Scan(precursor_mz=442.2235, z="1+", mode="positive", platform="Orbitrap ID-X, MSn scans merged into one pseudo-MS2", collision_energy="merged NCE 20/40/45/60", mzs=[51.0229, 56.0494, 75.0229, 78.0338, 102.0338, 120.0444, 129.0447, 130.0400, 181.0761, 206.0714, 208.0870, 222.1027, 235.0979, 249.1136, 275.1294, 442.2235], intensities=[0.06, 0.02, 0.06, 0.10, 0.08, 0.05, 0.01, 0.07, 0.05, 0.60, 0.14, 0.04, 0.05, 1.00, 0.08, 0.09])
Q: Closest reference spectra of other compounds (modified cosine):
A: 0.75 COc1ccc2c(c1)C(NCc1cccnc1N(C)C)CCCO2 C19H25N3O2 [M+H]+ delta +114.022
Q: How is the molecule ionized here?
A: [M+H]+
Q: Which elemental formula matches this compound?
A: C26H27N5O2
Q: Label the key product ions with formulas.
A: 275.1294 C17H15N4+, 249.1136 C15H13N4+, 208.0870 C13H10N3+, 206.0714 C13H8N3+, 181.0761 C12H9N2+, 78.0338 C5H4N+, 75.0229 C6H3+, 51.0229 C4H3+
Q: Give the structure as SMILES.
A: OC(COc1ccccc1)CN1CCN(c2nc(-c3cccnc3)nc3ccccc23)CC1
